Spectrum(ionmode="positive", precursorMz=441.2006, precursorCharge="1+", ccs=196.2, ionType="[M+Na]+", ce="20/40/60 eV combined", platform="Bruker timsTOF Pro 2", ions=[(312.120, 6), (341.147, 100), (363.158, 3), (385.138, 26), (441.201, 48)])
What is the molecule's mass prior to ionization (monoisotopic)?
418.2104
What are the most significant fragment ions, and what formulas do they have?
385.138 C18H22N2NaO6+, 341.147 C17H22N2NaO4+, 312.120 C16H19NNaO4+
Molecular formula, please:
C22H30N2O6
Total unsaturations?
9
What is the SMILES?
CC(C)(C)OC(=O)N1CC(OCC(=O)N2CCCC2c2cccc3c2OCCO3)C1
